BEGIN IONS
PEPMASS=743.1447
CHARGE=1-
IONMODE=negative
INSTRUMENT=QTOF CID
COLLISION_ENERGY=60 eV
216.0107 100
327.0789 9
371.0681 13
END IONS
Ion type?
[2M-H]-
Exact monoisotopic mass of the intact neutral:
372.0755
Molecular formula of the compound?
C16H15F3N2O3S
Candidate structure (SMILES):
Cc1c(C(=O)N2CCCC(C(=O)O)C2)sc2nc(C(F)(F)F)ccc12
